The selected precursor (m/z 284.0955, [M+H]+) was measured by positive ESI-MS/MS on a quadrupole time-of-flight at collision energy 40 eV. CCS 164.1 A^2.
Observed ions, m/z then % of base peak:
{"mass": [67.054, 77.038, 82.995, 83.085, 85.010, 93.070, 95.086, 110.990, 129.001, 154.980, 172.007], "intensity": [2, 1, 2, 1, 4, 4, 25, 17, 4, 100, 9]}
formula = C13H17NO4S
smiles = CCC1CC(NC(=O)c2ccc(C(=O)O)s2)CCO1
